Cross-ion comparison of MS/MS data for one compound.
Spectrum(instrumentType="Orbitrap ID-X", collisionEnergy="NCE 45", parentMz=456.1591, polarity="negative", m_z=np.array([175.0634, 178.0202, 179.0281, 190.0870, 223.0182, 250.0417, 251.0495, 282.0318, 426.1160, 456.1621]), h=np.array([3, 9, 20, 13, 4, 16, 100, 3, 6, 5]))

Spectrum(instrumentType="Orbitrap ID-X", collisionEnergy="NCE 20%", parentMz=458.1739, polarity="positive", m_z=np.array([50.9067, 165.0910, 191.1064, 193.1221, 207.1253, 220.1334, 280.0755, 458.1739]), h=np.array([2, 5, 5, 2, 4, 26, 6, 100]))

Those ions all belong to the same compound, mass 457.1664 from 456.1591 as [M-H]-, 457.1666 from 458.1739 as [M+H]+.
Molecular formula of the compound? C23H27N3O5S. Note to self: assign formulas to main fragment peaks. from the [M+H]+ precursor, 220.1334 C13H18NO2+, 207.1253 C12H17NO2+, 191.1064 C12H15O2+, 165.0910 C10H13O2+. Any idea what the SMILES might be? CCOC(=O)c1sc2nc(CN3CCc4cc(OC)c(OC)cc4C3C)[nH]c(=O)c2c1C.
